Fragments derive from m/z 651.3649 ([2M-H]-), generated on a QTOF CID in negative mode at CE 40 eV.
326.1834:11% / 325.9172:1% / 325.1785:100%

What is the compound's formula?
C17H22N6O
Write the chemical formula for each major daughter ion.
325.1785 C17H21N6O-
